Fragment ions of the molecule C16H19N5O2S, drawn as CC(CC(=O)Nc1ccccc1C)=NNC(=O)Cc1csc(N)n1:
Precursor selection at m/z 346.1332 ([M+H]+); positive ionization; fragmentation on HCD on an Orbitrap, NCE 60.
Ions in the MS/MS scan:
         m/e    Abund (%)          Ion
--------------------------------------
     70.9947            7
     71.0601           10      C3H7N2+
     82.0284            9      C4H4NO+
     86.0056            3      C3H4NS+
     98.9896           22
     99.0550           16     C4H7N2O+
    108.0805            3      C7H10N+
    113.0165           72     C4H5N2S+
    114.0005            6
    134.0599            2      C8H8NO+
    141.0115          100    C5H5N2OS+
    188.1184            8    C11H14N3+
